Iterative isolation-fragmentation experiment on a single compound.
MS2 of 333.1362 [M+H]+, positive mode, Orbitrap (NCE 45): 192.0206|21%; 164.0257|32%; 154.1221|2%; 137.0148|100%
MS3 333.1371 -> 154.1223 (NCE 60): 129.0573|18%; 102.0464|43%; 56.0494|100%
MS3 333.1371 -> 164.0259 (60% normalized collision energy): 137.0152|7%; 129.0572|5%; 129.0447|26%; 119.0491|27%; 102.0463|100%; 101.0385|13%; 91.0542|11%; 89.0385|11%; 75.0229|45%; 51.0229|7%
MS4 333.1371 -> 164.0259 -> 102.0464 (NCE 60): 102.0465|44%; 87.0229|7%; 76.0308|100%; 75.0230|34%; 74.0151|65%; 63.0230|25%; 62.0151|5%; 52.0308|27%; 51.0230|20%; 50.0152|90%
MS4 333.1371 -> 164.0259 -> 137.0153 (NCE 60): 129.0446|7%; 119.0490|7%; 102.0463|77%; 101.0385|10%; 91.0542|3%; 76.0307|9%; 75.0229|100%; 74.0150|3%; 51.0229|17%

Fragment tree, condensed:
C18H22ClN2O2+ -(C9H6ClNO)-> C9H16NO+
C18H22ClN2O2+ -(C9H15NO2)-> C9H7ClN+ -(CHN)-> C8H6Cl+
Q: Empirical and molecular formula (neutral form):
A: C18H21ClN2O2
Q: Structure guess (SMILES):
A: Clc1ccc(-c2nc(CN3CCOC4CCCCC43)co2)cc1
